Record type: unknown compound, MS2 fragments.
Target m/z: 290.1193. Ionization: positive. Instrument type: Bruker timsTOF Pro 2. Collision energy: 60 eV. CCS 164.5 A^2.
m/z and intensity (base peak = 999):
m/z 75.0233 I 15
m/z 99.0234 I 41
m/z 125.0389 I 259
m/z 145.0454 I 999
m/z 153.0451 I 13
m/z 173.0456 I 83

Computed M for [M+H]+: 290.1193 - 1.0073 = 289.1120
Searched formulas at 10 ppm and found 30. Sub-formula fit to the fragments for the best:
C16H16FNO3 +2.1 ppm, 99%
C14H13F2N5 -6.5 ppm, 94%
C9H13F2N7O2 +7.4 ppm, 91%
In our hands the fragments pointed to C16H16FNO3: +2.1 ppm, RDBE 9.
Observed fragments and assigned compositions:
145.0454 C10H6F+, loss of C6H11NO3
125.0389 C10H5+, loss of C6H12FNO3
Identity: (3S,5S)-1-(4-fluoronaphthalene-1-carbonyl)-5-(hydroxymethyl)pyrrolidin-3-ol, C16H16FNO3, structure O=C(c1ccc(F)c2ccccc12)N1CC(O)CC1CO.
